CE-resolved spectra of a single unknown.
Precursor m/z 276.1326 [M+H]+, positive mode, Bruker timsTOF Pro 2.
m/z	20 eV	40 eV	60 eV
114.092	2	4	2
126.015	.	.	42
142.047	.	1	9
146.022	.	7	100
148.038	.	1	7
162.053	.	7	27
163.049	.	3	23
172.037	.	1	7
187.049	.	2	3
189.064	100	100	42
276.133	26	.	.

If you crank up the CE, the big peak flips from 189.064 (C8H8F3N2+) to 146.022 (C6H3F3N+).
1. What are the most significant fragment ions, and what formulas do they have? 189.064 C8H8F3N2+; 163.049 C6H6F3N2+; 146.022 C6H3F3N+; 126.015 C6H2F2N+
2. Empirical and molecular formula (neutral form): C12H16F3N3O
3. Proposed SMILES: FC(F)(F)c1ccc(NCCN2CCOCC2)nc1
